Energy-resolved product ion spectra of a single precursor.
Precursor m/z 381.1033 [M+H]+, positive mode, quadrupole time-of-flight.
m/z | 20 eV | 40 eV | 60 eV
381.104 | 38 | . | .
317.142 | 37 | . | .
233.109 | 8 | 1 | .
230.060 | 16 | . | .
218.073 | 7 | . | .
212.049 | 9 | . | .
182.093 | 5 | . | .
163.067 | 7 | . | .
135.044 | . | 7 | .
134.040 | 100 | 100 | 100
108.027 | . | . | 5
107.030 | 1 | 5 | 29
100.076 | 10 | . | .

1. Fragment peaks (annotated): 134.040 C8H5FN+; 107.030 C7H4F+
2. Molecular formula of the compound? C16H17FN4O4S
3. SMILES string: Cc1noc(C2CN(S(=O)(=O)Cc3ccc(F)cc3C#N)CC(C)O2)n1
